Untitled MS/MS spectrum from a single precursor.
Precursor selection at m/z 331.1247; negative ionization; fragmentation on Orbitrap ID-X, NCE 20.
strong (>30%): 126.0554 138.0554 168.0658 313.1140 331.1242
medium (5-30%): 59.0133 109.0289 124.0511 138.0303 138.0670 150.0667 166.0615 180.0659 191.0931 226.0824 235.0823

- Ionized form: [M-H]-
- Losses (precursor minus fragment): H2O (water) to 313.1140
- From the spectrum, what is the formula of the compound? C12H20N4O7
- Sum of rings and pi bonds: 5
- What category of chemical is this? Organic acids and derivatives > Carboxylic acids and derivatives > Carboxylic acid derivatives
- Structural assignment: CC(=O)NC1C(N=C(N)N)C=C(C(=O)O)OC1C(O)C(O)CO
- What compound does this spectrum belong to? Zanamivir
